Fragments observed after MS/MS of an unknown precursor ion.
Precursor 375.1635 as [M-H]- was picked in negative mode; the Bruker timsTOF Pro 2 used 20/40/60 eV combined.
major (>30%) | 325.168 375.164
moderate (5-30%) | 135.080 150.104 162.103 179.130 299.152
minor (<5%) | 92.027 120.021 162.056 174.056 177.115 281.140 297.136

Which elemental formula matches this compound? C19H22F2N4O2
Putative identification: 1-[4-(2,2-difluorocyclopropoxy)benzoyl]-4-(5-ethyl-1H-1,2,4-triazol-3-yl)piperidine
SMILES: CCc1nc(C2CCN(C(=O)c3ccc(OC4CC4(F)F)cc3)CC2)n[nH]1
